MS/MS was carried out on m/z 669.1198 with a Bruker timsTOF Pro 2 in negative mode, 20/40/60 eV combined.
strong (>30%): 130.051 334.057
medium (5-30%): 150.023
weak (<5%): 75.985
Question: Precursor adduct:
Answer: [2M-H]-
Question: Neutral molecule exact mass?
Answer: 335.0639
Question: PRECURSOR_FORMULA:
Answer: C26H29F4N2O10S2-
Question: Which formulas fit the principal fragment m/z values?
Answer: 334.057 C13H14F2NO5S-; 150.023 C4H8NO3S-
Question: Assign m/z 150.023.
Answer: C4H8NO3S-
Question: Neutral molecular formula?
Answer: C13H15F2NO5S
Question: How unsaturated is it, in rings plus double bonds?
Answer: 6
Question: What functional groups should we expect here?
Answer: carboxylic acid; sulfonamide; benzene ring; morpholine; aryl fluoride
Question: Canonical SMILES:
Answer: O=C(O)C1CN(S(=O)(=O)CCc2c(F)cccc2F)CCO1
Question: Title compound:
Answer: 4-[2-(2,6-difluorophenyl)ethanesulfonyl]morpholine-2-carboxylic acid
